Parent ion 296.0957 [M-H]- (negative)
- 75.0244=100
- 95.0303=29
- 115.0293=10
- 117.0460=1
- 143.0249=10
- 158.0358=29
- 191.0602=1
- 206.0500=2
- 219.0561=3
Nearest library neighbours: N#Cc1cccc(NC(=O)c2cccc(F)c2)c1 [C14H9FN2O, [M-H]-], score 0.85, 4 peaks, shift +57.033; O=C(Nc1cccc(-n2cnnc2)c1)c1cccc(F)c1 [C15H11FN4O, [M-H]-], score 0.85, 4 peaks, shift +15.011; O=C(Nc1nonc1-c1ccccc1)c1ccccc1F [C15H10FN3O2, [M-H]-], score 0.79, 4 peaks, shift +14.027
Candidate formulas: C15H12FN5O (+1.3 ppm), C13H17FN3O2P (-4.3 ppm), C10H12F5N5 (+5.7 ppm), C10H21ClN3O3P (+7.0 ppm); 30 CHNOPSFCl formulas within 10 ppm
Give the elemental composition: C15H12FN5O
What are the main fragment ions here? 95.0303 C6H4F-; 75.0244 C6H3-
Structure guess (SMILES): Cn1nnnc1-c1cccc(NC(=O)c2ccccc2F)c1
MS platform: Bruker timsTOF Pro 2
Collision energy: 60 eV
CCS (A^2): 168.7
